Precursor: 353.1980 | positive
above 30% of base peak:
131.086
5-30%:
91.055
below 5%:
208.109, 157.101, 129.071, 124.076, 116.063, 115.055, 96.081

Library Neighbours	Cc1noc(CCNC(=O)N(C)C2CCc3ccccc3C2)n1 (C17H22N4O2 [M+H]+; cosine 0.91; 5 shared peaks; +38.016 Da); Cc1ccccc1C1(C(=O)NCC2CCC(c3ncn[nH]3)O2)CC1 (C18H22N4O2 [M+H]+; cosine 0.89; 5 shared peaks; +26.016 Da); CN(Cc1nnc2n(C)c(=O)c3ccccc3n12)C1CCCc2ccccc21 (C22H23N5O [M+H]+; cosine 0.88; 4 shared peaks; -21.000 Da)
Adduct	[M+H]+
Formula	C20H24N4O2
Fragments	131.086 C10H11+, 129.071 C10H9+, 124.076 C7H10NO+, 116.063 C9H8+, 91.055 C7H7+
Smiles	Cc1noc(C2CC(=O)N(C3CN(Cc4cccc5c4CCC5)C3)C2)n1
Instrument	Bruker timsTOF Pro 2
Collision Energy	40 eV
Ccs	189.9
